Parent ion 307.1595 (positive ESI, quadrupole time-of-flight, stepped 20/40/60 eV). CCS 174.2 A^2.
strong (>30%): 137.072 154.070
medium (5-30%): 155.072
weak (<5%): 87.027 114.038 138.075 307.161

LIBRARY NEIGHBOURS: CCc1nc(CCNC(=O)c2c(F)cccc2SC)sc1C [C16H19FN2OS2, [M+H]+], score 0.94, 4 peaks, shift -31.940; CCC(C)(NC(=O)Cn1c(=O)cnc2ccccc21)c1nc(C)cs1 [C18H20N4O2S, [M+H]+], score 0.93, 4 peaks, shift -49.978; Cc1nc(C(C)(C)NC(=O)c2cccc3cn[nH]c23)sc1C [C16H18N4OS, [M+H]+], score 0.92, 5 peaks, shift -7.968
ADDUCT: [M+H]+
FORMULA: C15H22N4OS
PRECURSOR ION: C15H23N4OS+
FRAGMENTS: 154.070 C8H12NS+; 137.072 C7H9N2O+
SMILES: Cc1nc(C(C)(C)NC(=O)c2c(C)nn(C)c2C)sc1C
